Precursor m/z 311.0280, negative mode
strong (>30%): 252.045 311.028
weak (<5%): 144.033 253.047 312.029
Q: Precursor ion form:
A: [M-H]-
Q: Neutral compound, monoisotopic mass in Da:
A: 312.0351
Q: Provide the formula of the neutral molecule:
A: C11H12N4O3S2
Q: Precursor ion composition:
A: C11H11N4O3S2-
Q: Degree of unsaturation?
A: 8
Q: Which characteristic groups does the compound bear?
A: amide, sulfonamide, benzene ring
Q: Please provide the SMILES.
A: CCNS(=O)(=O)c1ccc(C(=O)Nc2nncs2)cc1
Q: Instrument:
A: Bruker timsTOF Pro 2
Q: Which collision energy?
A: 20 eV
Q: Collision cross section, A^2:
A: 171.1
